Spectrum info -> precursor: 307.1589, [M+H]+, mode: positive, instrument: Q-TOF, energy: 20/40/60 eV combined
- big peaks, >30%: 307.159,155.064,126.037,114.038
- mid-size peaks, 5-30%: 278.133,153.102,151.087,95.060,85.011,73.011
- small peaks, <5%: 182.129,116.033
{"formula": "C15H22N4OS", "smiles": "Cc1nc(C)c(CNCC2CCOC2c2cnn(C)c2)s1"}
